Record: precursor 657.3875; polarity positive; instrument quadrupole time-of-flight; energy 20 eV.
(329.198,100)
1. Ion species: [2M+H]+
2. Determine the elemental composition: C18H24N4O2
